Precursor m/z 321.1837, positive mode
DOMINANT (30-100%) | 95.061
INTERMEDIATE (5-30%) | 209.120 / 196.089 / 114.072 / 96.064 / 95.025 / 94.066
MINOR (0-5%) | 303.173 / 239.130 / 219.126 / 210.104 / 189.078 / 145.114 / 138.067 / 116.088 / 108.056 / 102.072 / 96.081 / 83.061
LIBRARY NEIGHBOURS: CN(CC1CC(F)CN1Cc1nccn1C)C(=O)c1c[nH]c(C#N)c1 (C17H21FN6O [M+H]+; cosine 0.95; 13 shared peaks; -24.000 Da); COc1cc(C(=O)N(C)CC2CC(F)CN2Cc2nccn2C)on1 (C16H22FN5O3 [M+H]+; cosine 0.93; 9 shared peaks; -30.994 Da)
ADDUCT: [M+H]+
FORMULA: C15H21FN6O
PRECURSOR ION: C15H22FN6O+
FRAGMENTS: 209.120 C10H14FN4+, 196.089 C9H11FN3O+, 114.072 C6H9FN+, 95.025 C4H3N2O+, 94.066 C6H8N+
SMILES: Cn1ccnc1CN1CC(F)CC1CN(C)C(=O)c1cc[nH]n1
INSTRUMENT: Bruker timsTOF Pro 2
COLLISION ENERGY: 40 eV
CCS: 169.1
